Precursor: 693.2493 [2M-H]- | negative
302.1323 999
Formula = C17H18FN3O4
Instrument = Bruker timsTOF Pro 2
Collision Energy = 40 eV
Ccs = 260.0
